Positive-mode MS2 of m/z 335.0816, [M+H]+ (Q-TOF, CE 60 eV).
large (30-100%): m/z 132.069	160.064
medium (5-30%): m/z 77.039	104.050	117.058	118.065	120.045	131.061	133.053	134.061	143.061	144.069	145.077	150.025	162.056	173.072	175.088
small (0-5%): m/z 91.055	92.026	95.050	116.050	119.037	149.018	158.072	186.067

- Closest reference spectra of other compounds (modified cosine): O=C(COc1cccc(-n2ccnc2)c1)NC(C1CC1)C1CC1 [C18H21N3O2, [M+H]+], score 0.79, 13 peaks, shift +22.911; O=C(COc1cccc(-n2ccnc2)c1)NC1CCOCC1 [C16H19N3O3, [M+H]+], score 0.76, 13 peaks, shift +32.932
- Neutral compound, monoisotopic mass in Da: 334.0736
- What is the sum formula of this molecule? C14H14N4O4S
- Can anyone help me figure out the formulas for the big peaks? 173.072 C10H9N2O+; 160.064 C9H8N2O+; 132.069 C8H8N2+
- what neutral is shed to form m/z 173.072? C4H6N2O3S
- Diagnostic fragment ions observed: 77.039 = phenyl
- Functional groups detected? sulfone; methoxy; benzene ring; imidazole
- What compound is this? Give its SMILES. COc1cccc(-n2ccnc2S(=O)(=O)Cc2noc(C)n2)c1
